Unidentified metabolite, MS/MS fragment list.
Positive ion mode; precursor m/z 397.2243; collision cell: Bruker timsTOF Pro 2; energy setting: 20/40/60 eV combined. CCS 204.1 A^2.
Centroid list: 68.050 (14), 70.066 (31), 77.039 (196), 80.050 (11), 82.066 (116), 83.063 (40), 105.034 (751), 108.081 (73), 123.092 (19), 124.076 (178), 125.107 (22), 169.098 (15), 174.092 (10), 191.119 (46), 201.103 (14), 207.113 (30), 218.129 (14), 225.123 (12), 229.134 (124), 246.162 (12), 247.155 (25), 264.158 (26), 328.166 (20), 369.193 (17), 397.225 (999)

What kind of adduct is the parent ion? [M+H]+. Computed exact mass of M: 396.2161. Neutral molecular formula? C22H28N4O3. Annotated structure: N(CC1CN(C(=O)c2ccccc2)C2CCN1C2)C(=O)C(C)c1c(C)noc1C.
